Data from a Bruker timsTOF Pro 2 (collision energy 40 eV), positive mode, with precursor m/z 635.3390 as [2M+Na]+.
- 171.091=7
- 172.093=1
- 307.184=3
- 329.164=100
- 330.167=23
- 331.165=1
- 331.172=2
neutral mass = 306.1744
formula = C17H23FN2O2
groups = amide; benzene ring; aryl fluoride
smiles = CC(=O)Nc1ccc(F)c(C(=O)NCCCC2CCCC2)c1
